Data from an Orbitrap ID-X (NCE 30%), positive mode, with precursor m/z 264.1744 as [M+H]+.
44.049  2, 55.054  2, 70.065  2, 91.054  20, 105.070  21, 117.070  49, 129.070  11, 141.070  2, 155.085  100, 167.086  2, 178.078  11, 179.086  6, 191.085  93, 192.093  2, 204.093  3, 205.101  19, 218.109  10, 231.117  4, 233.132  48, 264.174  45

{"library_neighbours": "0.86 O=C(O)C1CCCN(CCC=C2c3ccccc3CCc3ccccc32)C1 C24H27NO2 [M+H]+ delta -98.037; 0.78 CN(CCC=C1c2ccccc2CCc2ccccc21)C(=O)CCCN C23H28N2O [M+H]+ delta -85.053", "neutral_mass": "263.1674", "formula": "C19H21N", "fragments": "191.085 C15H11+, 155.085 C12H11+, 117.070 C9H9+", "diagnostic_ions": "91.054 = benzyl/tropylium", "class": "Dibenzocycloheptenes", "smiles": "CNCCCC1c2ccccc2C=Cc2ccccc21", "name": "protriptyline"}
